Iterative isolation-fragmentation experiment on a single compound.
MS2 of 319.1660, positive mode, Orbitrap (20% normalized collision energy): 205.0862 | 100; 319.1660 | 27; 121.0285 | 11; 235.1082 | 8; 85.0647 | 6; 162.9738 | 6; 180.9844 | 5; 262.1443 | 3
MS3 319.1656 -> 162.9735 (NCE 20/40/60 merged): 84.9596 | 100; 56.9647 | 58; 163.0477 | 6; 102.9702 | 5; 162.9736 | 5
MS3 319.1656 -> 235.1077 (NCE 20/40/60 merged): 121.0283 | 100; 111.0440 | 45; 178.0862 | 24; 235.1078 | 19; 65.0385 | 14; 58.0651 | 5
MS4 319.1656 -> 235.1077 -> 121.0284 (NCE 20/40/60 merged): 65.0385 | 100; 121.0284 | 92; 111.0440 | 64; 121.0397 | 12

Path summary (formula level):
C17H23N2O4+ -(C5H8O)-> C12H15N2O3+ -(C5H10N2O)-> C7H5O2+
Question: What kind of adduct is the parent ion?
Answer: [M+H]+
Question: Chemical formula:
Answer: C17H22N2O4
Question: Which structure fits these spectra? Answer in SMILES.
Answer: CN1CCN(C(=O)c2cccc(OCC3CCCO3)c2)CC1=O
